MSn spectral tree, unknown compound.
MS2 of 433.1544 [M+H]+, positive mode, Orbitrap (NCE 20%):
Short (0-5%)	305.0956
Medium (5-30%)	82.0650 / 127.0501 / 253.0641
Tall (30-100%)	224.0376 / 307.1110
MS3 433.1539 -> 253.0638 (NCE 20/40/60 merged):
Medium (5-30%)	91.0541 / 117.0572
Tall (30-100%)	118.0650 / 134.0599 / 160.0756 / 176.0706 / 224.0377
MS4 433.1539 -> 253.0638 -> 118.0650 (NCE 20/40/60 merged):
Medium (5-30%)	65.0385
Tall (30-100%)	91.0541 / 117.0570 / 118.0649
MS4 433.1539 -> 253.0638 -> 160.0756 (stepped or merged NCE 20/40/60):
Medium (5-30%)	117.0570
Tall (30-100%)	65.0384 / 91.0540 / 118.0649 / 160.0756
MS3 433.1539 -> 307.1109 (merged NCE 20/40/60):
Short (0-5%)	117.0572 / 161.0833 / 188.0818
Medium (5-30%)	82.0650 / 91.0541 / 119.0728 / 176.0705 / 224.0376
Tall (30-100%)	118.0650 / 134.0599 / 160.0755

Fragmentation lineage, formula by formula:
C20H25N4O5S+ -(C9H12N2O2)-> C11H13N2O3S+ -(C3H5NO3S)-> C8H8N+
C20H25N4O5S+ -(C9H12N2O2)-> C11H13N2O3S+ -(CH3NO2S)-> C10H10NO+
C20H25N4O5S+ -(C5H6N2O2)-> C15H19N2O3S+
FORMULA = C20H24N4O5S
SMILES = COc1cnc(OC2CCN(S(=O)(=O)c3ccc4c(c3)CCN4C(C)=O)CC2)nc1
